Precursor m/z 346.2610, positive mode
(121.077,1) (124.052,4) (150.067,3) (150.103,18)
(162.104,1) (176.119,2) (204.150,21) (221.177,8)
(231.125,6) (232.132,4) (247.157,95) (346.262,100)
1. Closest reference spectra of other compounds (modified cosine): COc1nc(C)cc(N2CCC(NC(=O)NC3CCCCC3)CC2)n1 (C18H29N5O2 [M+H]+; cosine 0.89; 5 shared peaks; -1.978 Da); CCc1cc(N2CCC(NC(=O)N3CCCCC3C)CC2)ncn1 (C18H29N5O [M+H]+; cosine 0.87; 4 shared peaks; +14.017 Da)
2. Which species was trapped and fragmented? [M+H]+
3. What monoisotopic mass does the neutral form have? 345.2529
4. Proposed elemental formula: C19H31N5O
5. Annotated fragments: 247.157 C13H19N4O+, 232.132 C12H16N4O+, 231.125 C12H15N4O+, 221.177 C12H21N4+, 204.150 C12H18N3+, 150.103 C8H12N3+
6. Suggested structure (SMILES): CC(C)c1nccc(N2CCC(NC(=O)NC3CCCCC3)CC2)n1
7. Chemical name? 1-cyclohexyl-3-{1-[2-(propan-2-yl)pyrimidin-4-yl]piperidin-4-yl}urea
8. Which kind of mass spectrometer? Bruker timsTOF Pro 2
9. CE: stepped 20/40/60 eV
10. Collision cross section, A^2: 197.7
